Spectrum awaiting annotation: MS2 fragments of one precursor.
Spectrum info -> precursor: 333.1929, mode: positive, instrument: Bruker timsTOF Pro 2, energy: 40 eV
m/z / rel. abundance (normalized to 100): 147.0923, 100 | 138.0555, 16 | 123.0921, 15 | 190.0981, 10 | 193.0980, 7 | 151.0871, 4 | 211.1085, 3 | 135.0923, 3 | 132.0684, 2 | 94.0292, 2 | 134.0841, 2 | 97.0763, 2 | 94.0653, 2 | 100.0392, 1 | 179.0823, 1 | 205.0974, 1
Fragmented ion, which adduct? [M+H]+
Which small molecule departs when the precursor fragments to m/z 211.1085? C7H10N2
State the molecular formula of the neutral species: C17H24N4O3
RDB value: 8
Structure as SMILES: COC1CC(c2nc(C)c(C)[nH]2)N(C(=O)c2cc(C(C)C)on2)C1
